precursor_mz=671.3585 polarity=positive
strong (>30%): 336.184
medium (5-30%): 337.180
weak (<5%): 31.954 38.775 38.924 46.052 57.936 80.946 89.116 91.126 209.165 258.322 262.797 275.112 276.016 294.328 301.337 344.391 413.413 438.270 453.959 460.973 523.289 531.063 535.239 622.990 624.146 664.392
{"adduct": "[2M+H]+", "formula": "C19H21N5O", "precursor_ion": "C38H43N10O2+", "smiles": "Cc1ccc(-n2nnnc2N2CCOC(C)(c3ccccc3)C2)cc1", "instrument": "Bruker timsTOF Pro 2", "collision_energy": "20 eV", "ccs": "253.4"}
